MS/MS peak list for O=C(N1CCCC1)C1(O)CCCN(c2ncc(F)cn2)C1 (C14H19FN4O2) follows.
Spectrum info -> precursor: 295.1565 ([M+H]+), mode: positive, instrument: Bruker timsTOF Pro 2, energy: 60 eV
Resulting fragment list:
#m/z,Abund,annotation
196.0896,6,C9H11FN3O+
178.0780,13,C9H9FN3+
168.0570,4,C7H7FN3O+
166.0786,7,C8H9FN3+
163.0547,11,
152.0629,5,C7H7FN3+
151.0669,3,C8H8FN2+
150.0483,4,C7H5FN3+
140.0625,33,C6H7FN3+
138.0472,15,C6H5FN3+
136.0436,4,C7H5FN2+
126.0470,100,C5H5FN3+
124.0309,5,C5H3FN3+
114.0478,8,C4H5FN3+
113.0518,8,
99.0359,15,C4H4FN2+
98.0609,6,C5H8NO+
98.0406,4,
97.0204,14,C4H2FN2+
72.0816,5,C4H10N+
Ion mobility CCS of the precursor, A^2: 162.9
